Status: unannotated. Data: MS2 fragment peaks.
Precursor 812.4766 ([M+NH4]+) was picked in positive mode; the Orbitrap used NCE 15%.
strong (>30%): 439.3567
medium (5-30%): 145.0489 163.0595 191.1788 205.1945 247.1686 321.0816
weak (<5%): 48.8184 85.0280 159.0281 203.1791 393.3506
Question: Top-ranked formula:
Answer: C42H66O14
Question: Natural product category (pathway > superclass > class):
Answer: Terpenoids > Triterpenoids
Question: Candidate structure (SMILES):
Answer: CC1(C)CCC2(C(=O)O)CCC3(C)C(=CCC4C5(C)CCC(OC6OC(C(=O)O)C(O)C(O)C6OC6OC(CO)C(O)C(O)C6O)C(C)(C)C5CCC43C)C2C1
Question: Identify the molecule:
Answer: Zingibroside R1
Question: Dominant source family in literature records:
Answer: Araliaceae
